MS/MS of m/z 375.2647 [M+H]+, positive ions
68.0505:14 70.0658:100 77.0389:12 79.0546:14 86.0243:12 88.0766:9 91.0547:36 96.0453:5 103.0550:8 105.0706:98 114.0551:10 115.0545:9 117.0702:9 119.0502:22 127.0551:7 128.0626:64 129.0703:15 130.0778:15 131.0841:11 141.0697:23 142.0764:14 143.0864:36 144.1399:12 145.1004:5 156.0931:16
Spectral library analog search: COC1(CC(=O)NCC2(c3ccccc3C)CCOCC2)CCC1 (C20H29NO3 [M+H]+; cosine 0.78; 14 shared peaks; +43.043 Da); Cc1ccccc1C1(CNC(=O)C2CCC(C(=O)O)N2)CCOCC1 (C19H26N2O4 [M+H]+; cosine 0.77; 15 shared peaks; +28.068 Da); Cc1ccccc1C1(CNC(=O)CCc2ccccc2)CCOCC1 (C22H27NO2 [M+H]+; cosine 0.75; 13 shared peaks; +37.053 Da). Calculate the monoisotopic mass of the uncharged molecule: 374.2569. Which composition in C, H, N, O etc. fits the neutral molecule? C22H34N2O3. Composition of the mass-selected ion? C22H35N2O3+. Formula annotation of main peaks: 128.0626 C10H8+, 105.0706 C8H9+, 70.0658 C4H8N+. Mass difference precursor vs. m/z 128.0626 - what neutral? C12H27N2O3. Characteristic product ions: 70.0658 = pyrrolinium (proline/pyrrolidine immonium). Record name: N-{[4-(2-methylphenyl)oxan-4-yl]methyl}-3-(2-methylpropoxy)pyrrolidine-1-carboxamide. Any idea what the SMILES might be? Cc1ccccc1C1(CNC(=O)N2CCC(OCC(C)C)C2)CCOCC1. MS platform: Bruker timsTOF Pro 2. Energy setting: 60 eV. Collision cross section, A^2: 195.4.
